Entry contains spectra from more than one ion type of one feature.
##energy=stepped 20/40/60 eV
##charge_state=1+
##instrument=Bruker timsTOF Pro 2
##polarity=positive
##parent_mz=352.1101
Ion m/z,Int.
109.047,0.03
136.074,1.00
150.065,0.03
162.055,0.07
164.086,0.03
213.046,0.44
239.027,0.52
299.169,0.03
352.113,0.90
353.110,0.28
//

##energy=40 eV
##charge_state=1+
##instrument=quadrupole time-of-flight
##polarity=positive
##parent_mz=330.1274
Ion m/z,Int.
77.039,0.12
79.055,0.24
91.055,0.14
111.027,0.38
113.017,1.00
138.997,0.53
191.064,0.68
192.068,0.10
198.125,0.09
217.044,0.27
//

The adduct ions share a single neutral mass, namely 329.1209 from 352.1101 as [M+Na]+, 329.1201 from 330.1274 as [M+H]+.
1. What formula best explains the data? C17H19N3O2S
2. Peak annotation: from the [M+Na]+ precursor, 213.046 C10H10N2NaS+, 136.074 C6H11NNaO+
3. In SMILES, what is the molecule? n1c(Cc2ccccc2)csc1NC(=O)NC1C=CC(CO)C1
4. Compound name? 1-(4-benzyl-1,3-thiazol-2-yl)-3-[(1S,4R)-4-(hydroxymethyl)cyclopent-2-en-1-yl]urea
